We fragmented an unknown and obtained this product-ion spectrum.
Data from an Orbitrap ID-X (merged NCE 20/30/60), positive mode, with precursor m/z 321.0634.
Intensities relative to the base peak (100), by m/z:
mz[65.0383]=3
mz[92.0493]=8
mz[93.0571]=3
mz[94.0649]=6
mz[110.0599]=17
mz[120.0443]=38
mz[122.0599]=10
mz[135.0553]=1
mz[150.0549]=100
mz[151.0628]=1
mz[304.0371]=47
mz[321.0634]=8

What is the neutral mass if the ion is [M+H]+? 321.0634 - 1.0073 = 320.0561 Da.
Formula: C15H13ClN2O4, -0.8 ppm, RDBE 10 (one of 40 candidates at 5 ppm).
Main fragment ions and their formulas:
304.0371 C15H11ClNO4+, loss of ammonia (H3N)
150.0549 C8H8NO2+, loss of C7H6ClNO2
122.0599 C7H8NO+, loss of C8H6ClNO3
120.0443 C7H6NO+, loss of C8H8ClNO3
110.0599 C6H8NO+, loss of C9H6ClNO3
94.0649 C6H8N+, loss of C9H6ClNO4
92.0493 C6H6N+, loss of C9H8ClNO4
Verdict: COC(=O)c1cccnc1COc1ccc(Cl)cc1C(N)=O (formula C15H13ClN2O4).
